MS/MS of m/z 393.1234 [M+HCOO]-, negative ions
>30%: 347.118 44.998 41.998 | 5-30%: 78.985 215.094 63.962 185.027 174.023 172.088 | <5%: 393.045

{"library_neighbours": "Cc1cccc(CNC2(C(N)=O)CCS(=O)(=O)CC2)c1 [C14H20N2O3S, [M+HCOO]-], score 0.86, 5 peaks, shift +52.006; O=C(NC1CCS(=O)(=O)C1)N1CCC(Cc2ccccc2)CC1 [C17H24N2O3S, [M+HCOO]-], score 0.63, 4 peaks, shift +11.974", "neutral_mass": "348.1256", "formula": "C16H20N4O3S", "fragments": "347.118 C16H19N4O3S-, 215.094 C11H11N4O-, 78.985 CH3O2S-, 63.962 O2S-, 41.998 CNO-", "groups": "sulfone; urea; benzene ring; pyrazole", "smiles": "Cc1cc(NC(=O)NC2(C)CCS(=O)(=O)C2)nn1-c1ccccc1", "instrument": "Orbitrap ID-X", "collision_energy": "stepped or merged NCE 15/20/60"}
